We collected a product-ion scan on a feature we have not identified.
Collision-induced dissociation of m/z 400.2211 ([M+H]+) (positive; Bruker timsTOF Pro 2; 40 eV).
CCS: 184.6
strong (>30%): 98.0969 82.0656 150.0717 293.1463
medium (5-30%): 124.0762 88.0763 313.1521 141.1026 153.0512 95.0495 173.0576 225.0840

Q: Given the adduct [M+H]+, what is the neutral mass? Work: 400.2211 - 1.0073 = 399.2138 Da.
Mass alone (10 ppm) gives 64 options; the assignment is C20H28F3N3O2, error +1.2 ppm, RDBE 7.
Identify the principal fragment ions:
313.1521 C16H20F3N2O+, loss of morpholine (C4H9NO)
293.1463 C16H19F2N2O+, loss of C4H10FNO
153.0512 C9H7F2+, loss of C11H22FN3O2
150.0717 C9H9FN+, loss of C11H20F2N2O2
141.1026 C7H13N2O+, loss of C13H16F3NO
124.0762 C7H10NO+, loss of C13H19F3N2O
98.0969 C6H12N+, loss of C14H17F3N2O2
88.0763 C4H10NO+, loss of C16H19F3N2O
82.0656 C5H8N+, loss of C15H21F3N2O2
The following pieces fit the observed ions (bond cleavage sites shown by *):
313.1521 *C1(C)CCN(C(=O)NC(C)c2ccccc2C(F)(F)F)CC1
141.1026 *NC(=O)N1CCC(*)(C)CC1
124.0762 *C(=O)N1CCC(*)(C)CC1
98.0969 *N1CCC(*)(C)CC1
Candidate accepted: CC(NC(=O)N1CCC(C)(N2CCOCC2)CC1)c1ccccc1C(F)(F)F, C20H28F3N3O2.
